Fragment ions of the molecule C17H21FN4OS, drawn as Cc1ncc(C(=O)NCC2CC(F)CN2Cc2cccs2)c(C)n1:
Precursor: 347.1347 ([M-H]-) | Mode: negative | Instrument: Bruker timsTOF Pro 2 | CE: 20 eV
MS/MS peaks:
intense [> 30 %]: 327.129 [C17H19N4OS-] | moderate [5–30 %]: 347.135 [C17H20FN4OS-]; 150.068 [C7H8N3O-]; 107.061 [C6H7N2-] | faint [≤ 5 %]: 219.060 [C11H11N2OS-]
CCS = 197.0
